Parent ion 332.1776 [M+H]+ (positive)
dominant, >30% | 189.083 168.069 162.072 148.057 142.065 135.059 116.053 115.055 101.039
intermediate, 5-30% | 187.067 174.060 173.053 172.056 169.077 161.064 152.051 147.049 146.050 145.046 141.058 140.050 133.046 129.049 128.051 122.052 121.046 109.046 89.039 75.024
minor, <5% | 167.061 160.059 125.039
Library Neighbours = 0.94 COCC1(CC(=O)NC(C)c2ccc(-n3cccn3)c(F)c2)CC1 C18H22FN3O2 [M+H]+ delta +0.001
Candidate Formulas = C15H23F2N3O3 (-1.3 ppm), C18H22FN3O2 (+2.2 ppm), C13H23ClFN7 (+4.8 ppm); 36 CHNOPSFCl formulas within 10 ppm
Formula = C18H22FN3O2
Diagnostic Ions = 109.046 = fluorobenzyl
Smiles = CCOCC1(C(=O)NC(C)c2ccc(-n3cccn3)c(F)c2)CC1
Instrument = Bruker timsTOF Pro 2
Collision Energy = 60 eV
Ccs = 185.4
